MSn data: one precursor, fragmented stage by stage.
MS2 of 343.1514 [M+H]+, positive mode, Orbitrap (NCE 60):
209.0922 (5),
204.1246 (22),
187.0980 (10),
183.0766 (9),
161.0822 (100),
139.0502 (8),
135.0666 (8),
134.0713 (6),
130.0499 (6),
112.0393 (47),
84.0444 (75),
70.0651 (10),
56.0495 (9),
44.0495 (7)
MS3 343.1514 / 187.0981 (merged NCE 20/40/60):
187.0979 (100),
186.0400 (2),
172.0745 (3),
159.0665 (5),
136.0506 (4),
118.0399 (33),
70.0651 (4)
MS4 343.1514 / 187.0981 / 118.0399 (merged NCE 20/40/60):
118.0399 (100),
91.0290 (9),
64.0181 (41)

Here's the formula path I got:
C16H19N6O3+, minus C6H8N2O3 gives C10H11N4+, minus C4H7N gives C6H4N3+
FORMULA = C16H18N6O3
SMILES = O=C(CN1C(=O)CCC1=O)N1CCN(c2ncnc3[nH]ccc23)CC1
